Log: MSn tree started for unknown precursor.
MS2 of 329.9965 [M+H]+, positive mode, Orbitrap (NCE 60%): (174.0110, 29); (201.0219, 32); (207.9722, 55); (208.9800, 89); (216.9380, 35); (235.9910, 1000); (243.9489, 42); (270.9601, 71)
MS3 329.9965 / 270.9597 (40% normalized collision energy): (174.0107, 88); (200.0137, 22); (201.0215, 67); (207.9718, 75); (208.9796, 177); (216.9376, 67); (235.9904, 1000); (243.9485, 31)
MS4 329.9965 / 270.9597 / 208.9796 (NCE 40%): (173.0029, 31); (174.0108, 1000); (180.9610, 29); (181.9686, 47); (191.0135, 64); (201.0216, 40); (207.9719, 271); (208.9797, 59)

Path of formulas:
C13H11Cl3N3O+, minus C2H5NO gives C11H6Cl3N2+
Question: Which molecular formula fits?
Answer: C13H10Cl3N3O
Question: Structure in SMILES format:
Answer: CNC(=O)c1ccc(-c2cc(Cl)cc(Cl)c2Cl)c(N)n1
